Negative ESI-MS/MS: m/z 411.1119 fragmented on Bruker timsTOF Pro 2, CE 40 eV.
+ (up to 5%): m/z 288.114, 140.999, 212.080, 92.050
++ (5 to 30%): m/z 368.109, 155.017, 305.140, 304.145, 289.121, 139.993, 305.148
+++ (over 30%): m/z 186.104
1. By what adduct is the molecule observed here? [M-H]-
2. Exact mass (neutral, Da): 412.1205
3. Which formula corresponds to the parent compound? C20H20N4O4S
4. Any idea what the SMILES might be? Cc1cc(C)n(-c2cccc(NC(=O)c3ccc(S(=O)(=O)CC(N)=O)cc3)c2)n1
